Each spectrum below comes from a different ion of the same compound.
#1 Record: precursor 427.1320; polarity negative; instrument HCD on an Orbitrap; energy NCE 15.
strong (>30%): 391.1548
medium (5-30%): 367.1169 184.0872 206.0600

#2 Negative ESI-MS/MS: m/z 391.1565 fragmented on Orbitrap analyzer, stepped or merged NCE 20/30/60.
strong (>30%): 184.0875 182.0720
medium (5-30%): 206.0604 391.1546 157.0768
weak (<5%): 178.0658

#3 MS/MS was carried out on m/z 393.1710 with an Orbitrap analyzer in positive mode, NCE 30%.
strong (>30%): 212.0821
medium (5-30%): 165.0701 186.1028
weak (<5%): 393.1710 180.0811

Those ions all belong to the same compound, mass 392.1626 from 427.1320 as [M+Cl]-; 392.1638 from 391.1565 as [M-H]-; 392.1637 from 393.1710 as [M+H]+.
1. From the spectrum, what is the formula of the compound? C25H20N4O
2. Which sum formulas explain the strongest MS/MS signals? from the [M-H]- precursor, 206.0604 C14H8NO-; 184.0875 C11H10N3-; 182.0720 C11H8N3-; 157.0768 C10H9N2-
3. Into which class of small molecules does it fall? Benzenoids > Fluorenes
4. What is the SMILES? Cc1ncc(NC(=O)NC2c3ccccc3-c3ccccc32)c(-c2ccccc2)n1
5. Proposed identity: TrkA-IN-1
